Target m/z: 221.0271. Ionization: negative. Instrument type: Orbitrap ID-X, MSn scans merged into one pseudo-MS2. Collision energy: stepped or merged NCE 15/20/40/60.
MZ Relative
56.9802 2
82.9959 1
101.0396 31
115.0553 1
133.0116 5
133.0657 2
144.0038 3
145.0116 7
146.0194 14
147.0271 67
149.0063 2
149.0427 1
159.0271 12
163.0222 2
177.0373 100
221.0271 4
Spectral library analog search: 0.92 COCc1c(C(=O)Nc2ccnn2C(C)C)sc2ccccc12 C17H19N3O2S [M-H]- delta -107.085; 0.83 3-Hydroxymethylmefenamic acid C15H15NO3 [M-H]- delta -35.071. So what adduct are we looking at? [M-H]-. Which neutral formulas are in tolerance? C6H11ClN4OS (+0.8 ppm), C9H12F2S2 (-2.1 ppm), C11H10O3S (-3.1 ppm); 9 CHNOPSFCl formulas within 5 ppm. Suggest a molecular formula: C11H10O3S. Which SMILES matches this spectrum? COCc1c(C(=O)O)sc2ccccc12.
